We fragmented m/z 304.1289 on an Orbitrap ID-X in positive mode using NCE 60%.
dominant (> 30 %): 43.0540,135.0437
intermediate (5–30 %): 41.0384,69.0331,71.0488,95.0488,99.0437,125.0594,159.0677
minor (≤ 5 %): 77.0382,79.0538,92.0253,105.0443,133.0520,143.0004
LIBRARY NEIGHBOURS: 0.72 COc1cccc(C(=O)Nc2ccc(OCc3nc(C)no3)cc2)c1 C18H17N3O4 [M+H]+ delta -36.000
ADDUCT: [M+H]+
FORMULA: C15H17N3O4
FRAGMENTS: 99.0437 C5H7O2+, 71.0488 C4H7O+, 69.0331 C4H5O+, 43.0540 C3H7+, 41.0384 C3H5+
GROUPS: amide, methoxy, benzene ring
SMILES: c1(-c2ccc(OC)cc2)nc(CNC(=O)C2CCOC2)no1
NAME: N-{[5-(4-METHOXYPHENYL)-1,2,4-OXADIAZOL-3-YL]METHYL}OXOLANE-3-CARBOXAMIDE
